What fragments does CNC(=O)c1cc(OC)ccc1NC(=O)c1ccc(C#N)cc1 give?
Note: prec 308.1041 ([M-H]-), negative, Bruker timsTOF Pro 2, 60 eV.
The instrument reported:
102.034/100 C7H4N-;
190.038/92 C9H6N2O3-;
134.024/83;
273.054/62;
106.029/44;
191.046/40 C9H7N2O3-;
245.059/39;
78.034/30
